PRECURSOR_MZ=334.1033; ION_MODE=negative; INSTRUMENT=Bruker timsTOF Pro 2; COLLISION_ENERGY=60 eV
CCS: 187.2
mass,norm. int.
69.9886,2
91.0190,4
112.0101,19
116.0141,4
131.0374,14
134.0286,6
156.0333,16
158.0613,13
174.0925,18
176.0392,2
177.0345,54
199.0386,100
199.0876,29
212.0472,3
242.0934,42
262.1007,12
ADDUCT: [M-H]-
NEUTRAL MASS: 335.1104
PRECURSOR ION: C16H17FN3O2S-
FRAGMENTS: 199.0876 C12H11N2O-; 174.0925 C11H12NO-; 112.0101 C4H4N2S-
FORMULA: C16H18FN3O2S
RDBE: 9
GROUPS: amide, benzene ring, thiazole, aryl fluoride
SMILES: Cc1csc(NC(=O)c2ccc(NC(=O)CC(C)C)c(F)c2)n1
